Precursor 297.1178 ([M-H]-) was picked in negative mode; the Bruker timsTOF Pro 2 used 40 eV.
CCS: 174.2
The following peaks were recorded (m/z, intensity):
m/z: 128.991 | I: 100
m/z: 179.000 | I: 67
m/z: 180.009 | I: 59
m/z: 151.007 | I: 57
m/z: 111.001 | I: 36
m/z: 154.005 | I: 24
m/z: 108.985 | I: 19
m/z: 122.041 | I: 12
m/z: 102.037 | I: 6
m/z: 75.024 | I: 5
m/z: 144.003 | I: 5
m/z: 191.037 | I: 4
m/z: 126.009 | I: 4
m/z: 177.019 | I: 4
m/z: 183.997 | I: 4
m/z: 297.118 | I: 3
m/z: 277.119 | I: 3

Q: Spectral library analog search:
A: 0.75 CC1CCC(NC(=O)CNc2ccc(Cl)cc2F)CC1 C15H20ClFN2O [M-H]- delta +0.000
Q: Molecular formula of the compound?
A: C15H20ClFN2O
Q: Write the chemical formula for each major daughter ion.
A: 180.009 C8H5ClN2O-, 179.000 C8H4ClN2O-, 151.007 C7H4ClN2-, 128.991 C6H3ClF-, 111.001 C6H4Cl-
Q: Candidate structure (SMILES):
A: CC1CCCCC1NC(=O)CNc1ccc(Cl)cc1F
